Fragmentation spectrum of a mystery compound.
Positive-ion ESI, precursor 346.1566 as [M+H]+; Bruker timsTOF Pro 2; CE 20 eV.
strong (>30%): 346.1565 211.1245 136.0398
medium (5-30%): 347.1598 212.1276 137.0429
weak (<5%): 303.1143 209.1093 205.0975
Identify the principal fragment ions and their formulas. 211.1245 C11H16FN2O+; 136.0398 C7H6NO2+
Going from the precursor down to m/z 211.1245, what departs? C7H5NO2
Formula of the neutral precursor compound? C18H20FN3O3
Unsaturation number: 10
Which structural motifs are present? amide; methoxy; aniline nitrogen; benzene ring; pyridine; piperazine; aryl fluoride
Canonical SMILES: COc1cc(F)ccc1N1CCN(C(=O)c2c[nH]c(=O)cc2C)CC1
